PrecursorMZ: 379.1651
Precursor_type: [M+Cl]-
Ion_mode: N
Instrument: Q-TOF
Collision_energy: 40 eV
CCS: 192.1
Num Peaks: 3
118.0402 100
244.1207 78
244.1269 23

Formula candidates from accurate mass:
C17H24N6O2 (-1.1 ppm), C11H29ClN6O4 (+5.3 ppm), C19H30F2OS (-8.3 ppm), C12H30FN4O4P (-9.2 ppm); 37 CHNOPSFCl formulas within 10 ppm
Top-ranked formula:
C17H24N6O2
Annotated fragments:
244.1207 C12H14N5O-, 118.0402 C6H4N3-
What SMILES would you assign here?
CC(C)(C)NC(=O)N1CCC(NC(=O)c2ccc3nncn3c2)CC1
